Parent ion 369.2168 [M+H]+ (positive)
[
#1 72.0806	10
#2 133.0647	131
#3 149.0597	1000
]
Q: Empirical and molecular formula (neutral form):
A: C22H28N2O3
Q: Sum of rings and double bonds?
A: 10
Q: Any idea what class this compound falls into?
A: Benzene and substituted derivatives / Benzoic acids and derivatives
Q: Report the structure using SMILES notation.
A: COc1cccc(C(=O)NN(C(=O)c2cc(C)cc(C)c2)C(C)(C)C)c1C
Q: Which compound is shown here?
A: Methoxyfenozide
Q: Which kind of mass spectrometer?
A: Orbitrap ID-X
Q: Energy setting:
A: NCE 20%
